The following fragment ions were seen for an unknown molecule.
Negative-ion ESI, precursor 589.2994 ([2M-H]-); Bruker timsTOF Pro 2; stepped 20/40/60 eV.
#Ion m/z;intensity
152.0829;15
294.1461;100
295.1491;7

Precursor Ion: C28H41N6O8-
Formula: C14H21N3O4
Smiles: CC(C)c1cc(C(=O)NCC2(C(=O)O)CCOCC2)n[nH]1
